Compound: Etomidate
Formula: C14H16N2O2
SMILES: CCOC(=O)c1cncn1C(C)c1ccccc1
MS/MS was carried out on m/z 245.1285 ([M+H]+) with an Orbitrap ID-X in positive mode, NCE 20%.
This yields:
strong (>30%): 141.0654 [C6H9N2O2+]
medium (5-30%): 95.0236 [C4H3N2O+] 105.0695 [C8H9+] 113.0341 [C4H5N2O2+]
